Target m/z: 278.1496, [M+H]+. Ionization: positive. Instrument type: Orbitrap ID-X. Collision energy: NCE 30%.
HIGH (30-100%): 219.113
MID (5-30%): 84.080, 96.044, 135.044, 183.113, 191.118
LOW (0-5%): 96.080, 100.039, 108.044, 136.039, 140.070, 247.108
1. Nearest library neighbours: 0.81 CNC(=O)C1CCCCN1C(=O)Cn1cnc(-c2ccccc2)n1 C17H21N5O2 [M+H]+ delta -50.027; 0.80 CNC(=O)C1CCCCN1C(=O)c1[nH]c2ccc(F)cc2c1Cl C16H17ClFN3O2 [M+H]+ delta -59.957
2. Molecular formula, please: C14H19N3O3
3. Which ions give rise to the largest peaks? 247.108 C13H15N2O3+; 219.113 C12H15N2O2+; 191.118 C11H15N2O+; 183.113 C9H15N2O2+; 135.044 C8H7O2+; 108.044 C6H6NO+; 96.044 C5H6NO+; 84.080 C5H10N+
4. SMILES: CNC(=O)C1CCCCN1C(=O)COc1cccnc1
